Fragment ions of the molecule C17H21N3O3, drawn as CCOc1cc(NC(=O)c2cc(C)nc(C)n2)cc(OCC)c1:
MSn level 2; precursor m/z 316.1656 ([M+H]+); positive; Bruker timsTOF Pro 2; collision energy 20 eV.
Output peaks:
mass      INTENSITY
230.082   5
234.113   4
247.108   6
258.112   27
270.124   3
275.140   100
287.127   4
288.134   6
288.171   3
298.156   11
316.166   99
CCS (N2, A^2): 192.2
